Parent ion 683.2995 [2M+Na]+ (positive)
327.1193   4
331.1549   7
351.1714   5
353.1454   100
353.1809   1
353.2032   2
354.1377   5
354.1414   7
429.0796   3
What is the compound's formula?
C16H21F3N2O2
Instrument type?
Bruker timsTOF Pro 2
Collision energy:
20 eV
CCS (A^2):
242.6
